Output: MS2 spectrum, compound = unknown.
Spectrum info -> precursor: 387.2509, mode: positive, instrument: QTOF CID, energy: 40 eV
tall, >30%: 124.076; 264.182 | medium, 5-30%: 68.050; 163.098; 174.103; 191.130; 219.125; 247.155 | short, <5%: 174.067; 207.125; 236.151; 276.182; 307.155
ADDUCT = [M+H]+
FORMULA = C20H30N6O2
SMILES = CCc1onc(C)c1CNC1CCN(c2nc(C(=O)N(C)C)nc(C)c2C)C1
